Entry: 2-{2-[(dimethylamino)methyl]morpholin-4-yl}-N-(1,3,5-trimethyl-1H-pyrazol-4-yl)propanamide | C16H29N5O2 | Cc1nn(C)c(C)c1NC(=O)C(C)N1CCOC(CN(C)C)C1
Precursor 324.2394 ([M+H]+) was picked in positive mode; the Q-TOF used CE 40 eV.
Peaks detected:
    (324.2397,12) <C16H30N5O2+>
    (279.1808,21) <C14H23N4O2+>
    (223.1547,17) <C11H19N4O+>
    (180.1135,100) <C9H14N3O+>
    (171.1498,15) <C9H19N2O+>
    (162.1021,18) <C9H12N3+>
    (154.0970,9) <C7H12N3O+>
    (153.1028,22) <C8H13N2O+>
    (152.1187,59) <C8H14N3+>
    (138.1034,55) <C7H12N3+>
    (126.1021,13) <C6H12N3+>
    (126.0915,90) <C7H12NO+>
    (124.0869,42) <C6H10N3+>
    (109.0761,27) <C6H9N2+>
    (102.0918,17) <C5H12NO+>
    (100.0757,36) <C5H10NO+>
    (98.0966,19) <C6H12N+>
    (86.0966,23) <C5H12N+>
    (70.0650,24) <C4H8N+>
CCS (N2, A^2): 177.3
